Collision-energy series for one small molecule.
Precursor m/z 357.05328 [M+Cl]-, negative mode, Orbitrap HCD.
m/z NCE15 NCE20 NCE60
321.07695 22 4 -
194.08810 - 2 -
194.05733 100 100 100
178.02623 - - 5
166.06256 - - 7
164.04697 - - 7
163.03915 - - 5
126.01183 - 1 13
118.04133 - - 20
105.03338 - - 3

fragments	321.07695 C14H14ClN4O3-, 194.05733 C8H8N3O3-, 126.01183 C6H5ClN-, 118.04133 C6H4N3-
formula	C14H15ClN4O3
smiles	COCc1cc(=O)n(CC(=O)Nc2ccc(Cl)cc2)c(N)n1
name	2-[2-AMINO-4-(METHOXYMETHYL)-6-OXO-1,6-DIHYDROPYRIMIDIN-1-YL]-N-(4-CHLOROPHENYL)ACETAMIDE
